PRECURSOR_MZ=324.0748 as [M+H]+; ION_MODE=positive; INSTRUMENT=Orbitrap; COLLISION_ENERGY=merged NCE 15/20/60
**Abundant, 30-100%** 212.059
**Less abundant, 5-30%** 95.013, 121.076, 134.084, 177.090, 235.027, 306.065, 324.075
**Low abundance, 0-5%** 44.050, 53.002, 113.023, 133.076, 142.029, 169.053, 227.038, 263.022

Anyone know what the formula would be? C14H14ClN3O4
2D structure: O=C1NCCN1c1cc(NC(=O)C2(C(=O)O)CC2)ccc1Cl
